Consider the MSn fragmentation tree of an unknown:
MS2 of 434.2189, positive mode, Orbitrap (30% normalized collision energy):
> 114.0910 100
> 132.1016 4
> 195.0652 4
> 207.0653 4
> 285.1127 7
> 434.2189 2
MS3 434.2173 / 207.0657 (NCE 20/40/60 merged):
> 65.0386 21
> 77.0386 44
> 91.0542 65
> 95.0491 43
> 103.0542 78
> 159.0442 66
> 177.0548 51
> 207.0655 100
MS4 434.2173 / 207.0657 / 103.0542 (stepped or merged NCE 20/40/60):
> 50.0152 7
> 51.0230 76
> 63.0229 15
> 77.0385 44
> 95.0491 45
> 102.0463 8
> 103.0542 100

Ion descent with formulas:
C23H32NO7+, minus C12H21NO3 gives C11H11O4+, minus C3H4O4 gives C8H7+
adduct: [M+H]+
formula: C23H31NO7
class: Organoheterocyclic compounds > Isocoumarans > Isobenzofuranones
name: mycophenolate mofetil
smiles: COc1c(C)c2c(c(O)c1CC=C(C)CCC(=O)OCCN1CCOCC1)C(=O)OC2
